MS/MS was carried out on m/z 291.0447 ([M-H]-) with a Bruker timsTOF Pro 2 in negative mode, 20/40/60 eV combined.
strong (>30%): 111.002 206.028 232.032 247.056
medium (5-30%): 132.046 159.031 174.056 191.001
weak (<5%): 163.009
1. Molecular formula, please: C13H12N2O4S
2. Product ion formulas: 247.056 C12H11N2O2S-; 232.032 C11H8N2O2S-; 111.002 C4H3N2S-
3. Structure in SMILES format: COc1cccc(C(=O)NCc2nc(C(=O)O)cs2)c1
4. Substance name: 2-{[(3-methoxyphenyl)formamido]methyl}-1,3-thiazole-4-carboxylic acid
